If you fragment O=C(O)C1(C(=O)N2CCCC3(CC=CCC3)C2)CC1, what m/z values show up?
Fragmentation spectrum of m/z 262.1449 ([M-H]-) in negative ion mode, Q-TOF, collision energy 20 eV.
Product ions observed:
{126.092, 10%} = C7H12NO-|{202.124, 4%} = C13H16NO-|{216.139, 7%} = C14H18NO-|{218.155, 100%} = C14H20NO-|{262.145, 50%} = C15H20NO3-
